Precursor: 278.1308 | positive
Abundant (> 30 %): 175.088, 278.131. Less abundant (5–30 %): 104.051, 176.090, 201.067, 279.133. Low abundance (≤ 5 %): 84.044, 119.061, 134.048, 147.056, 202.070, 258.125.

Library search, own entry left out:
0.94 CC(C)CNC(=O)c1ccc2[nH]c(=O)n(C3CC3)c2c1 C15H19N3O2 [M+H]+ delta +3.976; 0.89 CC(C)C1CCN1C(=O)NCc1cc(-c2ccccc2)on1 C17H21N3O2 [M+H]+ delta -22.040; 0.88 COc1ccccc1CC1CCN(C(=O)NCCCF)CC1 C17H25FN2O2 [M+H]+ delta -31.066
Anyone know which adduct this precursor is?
[M+H]+
What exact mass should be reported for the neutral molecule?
277.1227
Formula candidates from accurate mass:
C9H19F4N3S (-0.2 ppm), C14H16FN3O2 (+3.1 ppm), C8H18F3N3O4 (-5.1 ppm); 19 CHNOPSFCl formulas within 10 ppm
Which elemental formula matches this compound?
C14H16FN3O2
Identify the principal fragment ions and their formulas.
201.067 C11H9N2O2+; 119.061 C7H7N2+; 104.051 C4H7FNO+
From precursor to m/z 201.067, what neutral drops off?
C3H8FN
Notes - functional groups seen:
amide, benzene ring, imidazole
Q: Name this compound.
3-cyclopropyl-N-(3-fluoropropyl)-2-oxo-2,3-dihydro-1H-1,3-benzodiazole-5-carboxamide
Candidate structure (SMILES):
O=C(NCCCF)c1ccc2[nH]c(=O)n(C3CC3)c2c1
Which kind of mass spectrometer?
Bruker timsTOF Pro 2
CE:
20 eV
CCS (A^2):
164.9
